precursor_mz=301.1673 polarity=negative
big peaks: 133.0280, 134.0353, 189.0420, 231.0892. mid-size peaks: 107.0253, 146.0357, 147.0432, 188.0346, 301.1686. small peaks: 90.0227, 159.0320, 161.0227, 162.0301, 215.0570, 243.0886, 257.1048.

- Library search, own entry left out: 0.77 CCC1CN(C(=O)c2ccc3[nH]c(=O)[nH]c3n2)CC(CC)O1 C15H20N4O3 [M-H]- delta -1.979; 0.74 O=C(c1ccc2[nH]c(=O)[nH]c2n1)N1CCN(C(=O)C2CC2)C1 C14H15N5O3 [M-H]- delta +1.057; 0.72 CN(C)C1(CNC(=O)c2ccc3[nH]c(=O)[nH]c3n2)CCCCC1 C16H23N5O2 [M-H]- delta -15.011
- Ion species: [M-H]-
- Suggest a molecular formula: C16H22N4O2
- Loss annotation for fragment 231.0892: C5H10
- Inferred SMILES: CC(C)C1CN(C(=O)c2ccc3[nH]c(=O)[nH]c3n2)C1C(C)C
- Instrument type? Bruker timsTOF Pro 2
- CE: 40 eV
- Collision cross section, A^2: 180.7
